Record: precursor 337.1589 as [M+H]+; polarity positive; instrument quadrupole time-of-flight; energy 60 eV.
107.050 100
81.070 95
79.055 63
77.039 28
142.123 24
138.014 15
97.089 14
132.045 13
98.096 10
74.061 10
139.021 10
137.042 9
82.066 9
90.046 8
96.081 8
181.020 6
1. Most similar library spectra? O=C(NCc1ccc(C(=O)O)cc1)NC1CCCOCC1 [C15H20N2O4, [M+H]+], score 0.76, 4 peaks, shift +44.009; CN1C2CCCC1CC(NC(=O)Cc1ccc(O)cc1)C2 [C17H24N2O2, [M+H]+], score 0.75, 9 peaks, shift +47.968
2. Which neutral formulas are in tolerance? C17H21F5O (+1.1 ppm), C17H24N2O3S (+2.6 ppm), C20H20F4 (+4.5 ppm), C9H23ClF2N6O3 (+8.3 ppm), C15H23F3N2OS (+9.8 ppm); 50 CHNOPSFCl formulas within 10 ppm
3. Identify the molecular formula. C17H24N2O3S
4. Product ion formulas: 142.123 C8H16NO+, 107.050 C7H7O+, 81.070 C6H9+, 79.055 C6H7+, 77.039 C6H5+
5. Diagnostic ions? 77.039 = phenyl
6. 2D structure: CS(=O)c1ccc(CNC(=O)N2CCOC3(CCCC3)C2)cc1
